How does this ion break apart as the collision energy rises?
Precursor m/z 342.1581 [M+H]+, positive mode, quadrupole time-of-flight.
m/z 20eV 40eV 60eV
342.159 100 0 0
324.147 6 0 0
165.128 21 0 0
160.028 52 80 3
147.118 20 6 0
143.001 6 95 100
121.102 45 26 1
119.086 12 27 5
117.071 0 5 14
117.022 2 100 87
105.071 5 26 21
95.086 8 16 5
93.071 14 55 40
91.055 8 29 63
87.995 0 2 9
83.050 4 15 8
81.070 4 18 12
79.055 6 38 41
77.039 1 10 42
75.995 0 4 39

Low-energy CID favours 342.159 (C16H25ClN3O3+), whereas high-energy CID favours 143.001 (C5H4ClN2O+).
{"fragments": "165.128 C11H17O+; 160.028 C5H7ClN3O+; 147.118 C11H15+; 143.001 C5H4ClN2O+; 121.102 C9H13+; 119.086 C9H11+; 117.071 C9H9+; 117.022 C4H6ClN2+", "formula": "C16H24ClN3O3", "smiles": "C1COCCC1C(NC(=O)c1c(Cl)cnn1C)C1(CO)CCC1"}
